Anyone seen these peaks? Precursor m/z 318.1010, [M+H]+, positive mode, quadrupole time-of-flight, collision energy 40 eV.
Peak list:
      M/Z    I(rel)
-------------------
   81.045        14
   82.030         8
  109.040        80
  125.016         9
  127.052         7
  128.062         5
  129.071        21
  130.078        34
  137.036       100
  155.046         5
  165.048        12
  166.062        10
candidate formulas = C7H18ClFN7O2P (+1.6 ppm), C16H16ClN3O2 (+2.0 ppm), C15H21Cl2NO2 (-3.8 ppm), C9H18F2N3O5P (-4.7 ppm), C9H18F3N5S2 (-5.8 ppm); 55 CHNOPSFCl formulas within 10 ppm
formula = C16H16ClN3O2
precursor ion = C16H17ClN3O2+
name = 3-[3-(4-chlorophenyl)pyrrolidine-1-carbonyl]-6-methoxypyridazine
smiles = C1CN(C(=O)c2ccc(OC)nn2)CC1c1ccc(Cl)cc1
